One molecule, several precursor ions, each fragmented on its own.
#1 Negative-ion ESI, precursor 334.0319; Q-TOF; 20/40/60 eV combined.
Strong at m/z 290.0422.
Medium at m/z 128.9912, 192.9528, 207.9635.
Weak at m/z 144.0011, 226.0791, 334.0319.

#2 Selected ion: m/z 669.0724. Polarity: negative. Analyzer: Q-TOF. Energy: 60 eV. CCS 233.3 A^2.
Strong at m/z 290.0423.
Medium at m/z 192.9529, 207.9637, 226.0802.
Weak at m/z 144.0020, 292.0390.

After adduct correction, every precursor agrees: 335.0392 from 334.0319 as [M-H]-; 335.0398 from 669.0724 as [2M-H]-.
{"formula": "C13H15ClFNO4S", "fragments": "from the [2M-H]- precursor, 290.0423 C12H14ClFNO2S-, 207.9637 C6H4ClFNO2S-, 192.9529 C6H3ClFO2S-", "smiles": "Clc1cc(F)cc(S(=O)(=O)N2CCC(C(=O)O)C2CC)c1"}
